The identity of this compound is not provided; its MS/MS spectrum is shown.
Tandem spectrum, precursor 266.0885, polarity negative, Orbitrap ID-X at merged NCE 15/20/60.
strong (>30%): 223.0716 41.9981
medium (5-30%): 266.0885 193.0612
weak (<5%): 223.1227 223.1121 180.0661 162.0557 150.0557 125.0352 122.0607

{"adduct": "[M-H]-", "neutral_mass": "267.0968", "precursor_ion": "C10H12N5O4-", "fragments": "223.0716 C10H11N2O4-, 193.0612 C9H9N2O3-, 41.9981 CNO-", "diagnostic_ions": "41.9981 = cyanate", "formula": "C10H13N5O4", "rdbe": "7", "class": "Pyrimidine 2,3-dideoxyribonucleosides", "groups": "alcohol; pyrimidine", "smiles": "c1(C)cn(C2CC(N=[N+]=[N-])C(CO)O2)c(=O)[nH]c1=O", "name": "zidovudine [azt]"}
